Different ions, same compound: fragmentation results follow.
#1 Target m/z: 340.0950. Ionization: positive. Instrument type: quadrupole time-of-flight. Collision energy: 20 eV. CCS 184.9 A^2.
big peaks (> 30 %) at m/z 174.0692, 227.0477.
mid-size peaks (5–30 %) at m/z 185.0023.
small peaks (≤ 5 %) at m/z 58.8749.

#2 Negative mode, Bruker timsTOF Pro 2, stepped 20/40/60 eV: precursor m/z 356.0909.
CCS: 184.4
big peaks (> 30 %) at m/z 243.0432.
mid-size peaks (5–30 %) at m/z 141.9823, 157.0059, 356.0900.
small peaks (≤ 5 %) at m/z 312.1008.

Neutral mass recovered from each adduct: 357.0983 from 340.0950 as [M+H-H2O]+; 357.0982 from 356.0909 as [M-H]-.
Which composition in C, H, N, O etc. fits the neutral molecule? C16H20ClNO6
Top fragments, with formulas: from the [M+H-H2O]+ precursor, 227.0477 C11H12ClO3+
Structure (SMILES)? CCCOc1c(Cl)cc(C(=O)N2CCOCC2C(=O)O)cc1OC
